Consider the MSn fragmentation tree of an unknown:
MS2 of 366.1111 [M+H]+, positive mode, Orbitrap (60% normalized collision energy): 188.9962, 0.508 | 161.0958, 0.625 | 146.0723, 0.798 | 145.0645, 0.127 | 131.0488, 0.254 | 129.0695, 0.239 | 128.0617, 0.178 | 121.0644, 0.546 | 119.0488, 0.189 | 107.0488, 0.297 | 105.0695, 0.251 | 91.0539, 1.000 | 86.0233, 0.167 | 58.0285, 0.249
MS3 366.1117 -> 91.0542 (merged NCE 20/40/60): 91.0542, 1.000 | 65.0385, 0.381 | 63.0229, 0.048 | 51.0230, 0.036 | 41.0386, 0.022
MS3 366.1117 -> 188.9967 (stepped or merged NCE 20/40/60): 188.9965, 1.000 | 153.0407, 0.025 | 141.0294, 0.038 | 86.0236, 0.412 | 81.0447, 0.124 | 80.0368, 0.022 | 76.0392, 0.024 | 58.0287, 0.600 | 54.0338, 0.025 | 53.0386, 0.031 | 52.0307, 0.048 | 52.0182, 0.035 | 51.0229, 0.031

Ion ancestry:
C16H20N3O5S+ -(C9H13N3O5S)-> C7H7+
C16H20N3O5S+ -(C11H15NO)-> C5H5N2O4S+
Question: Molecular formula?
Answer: C16H19N3O5S
Question: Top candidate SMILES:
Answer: c1(C2CCCN2S(=O)(=O)c2cnn(CC(=O)O)c2)cccc(OC)c1
